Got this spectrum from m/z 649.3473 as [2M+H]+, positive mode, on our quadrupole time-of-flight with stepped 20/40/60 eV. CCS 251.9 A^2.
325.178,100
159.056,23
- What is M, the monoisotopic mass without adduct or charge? 324.1699
- Write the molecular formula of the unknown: C17H20N6O
- Ion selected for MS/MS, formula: C34H41N12O2+
- Known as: 7-{5-methylimidazo[1,2-a]pyridine-2-carbonyl}-3-(propan-2-yl)-5H,6H,7H,8H-[1,2,4]triazolo[4,3-a]pyrazine
- Putative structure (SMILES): CC(C)c1nnc2n1CCN(C(=O)c1cn3c(C)cccc3n1)C2
